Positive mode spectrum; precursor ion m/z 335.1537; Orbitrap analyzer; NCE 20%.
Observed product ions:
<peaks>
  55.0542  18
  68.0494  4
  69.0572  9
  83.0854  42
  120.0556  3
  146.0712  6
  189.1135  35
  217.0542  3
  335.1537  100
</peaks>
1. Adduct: [M+H]+
2. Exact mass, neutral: 334.1463
3. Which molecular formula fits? C16H22N4O2S
4. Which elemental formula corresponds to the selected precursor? C16H23N4O2S+
5. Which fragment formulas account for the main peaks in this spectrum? 217.0542 C10H9N4S+; 189.1135 C10H13N4+; 146.0712 C8H8N3+; 83.0854 C6H11+; 69.0572 C4H7N+; 68.0494 C4H6N+; 55.0542 C4H7+
6. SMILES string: C1CN(S(=O)(=O)CC2CCCC2)CCN1c1cc(C#N)ccn1
